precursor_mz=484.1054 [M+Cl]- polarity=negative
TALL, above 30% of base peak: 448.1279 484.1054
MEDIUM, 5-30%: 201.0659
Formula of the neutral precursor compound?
C22H19F4N3O3
Assigned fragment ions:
448.1279 C22H18F4N3O3-
Detected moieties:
amide; methoxy; benzene ring; trifluoromethyl; aryl fluoride
Which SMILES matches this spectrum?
COc1ccc(-c2ccc(=O)n(CCCC(=O)Nc3ccc(F)c(C(F)(F)F)c3)n2)cc1
Instrument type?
Orbitrap ID-X
Which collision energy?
NCE 15
